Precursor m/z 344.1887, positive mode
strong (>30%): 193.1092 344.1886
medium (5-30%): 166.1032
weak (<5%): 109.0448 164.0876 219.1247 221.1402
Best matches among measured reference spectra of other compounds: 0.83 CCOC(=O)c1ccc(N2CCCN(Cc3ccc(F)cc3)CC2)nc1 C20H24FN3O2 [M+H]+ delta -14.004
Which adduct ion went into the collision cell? [M+H]+
Which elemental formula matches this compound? C18H22FN5O
Annotate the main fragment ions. 219.1247 C11H15N4O+, 193.1092 C9H13N4O+, 166.1032 C10H13FN+
Structure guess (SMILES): CNC(=O)c1ccc(N2CCCN(Cc3ccccc3F)CC2)nn1
Instrument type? Bruker timsTOF Pro 2
Collision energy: 20 eV
Collision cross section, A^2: 178.0
